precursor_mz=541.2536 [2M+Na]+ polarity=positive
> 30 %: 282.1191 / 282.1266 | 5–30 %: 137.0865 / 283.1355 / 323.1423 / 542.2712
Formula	C14H17N3O2
Precursor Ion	C28H34N6NaO4+
Groups	methoxy, benzene ring
Smiles	COc1ccc(-c2nnc3n2CCCC3)c(OC)c1
Instrument	Bruker timsTOF Pro 2
Collision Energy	20/40 eV combined
Ccs	244.2
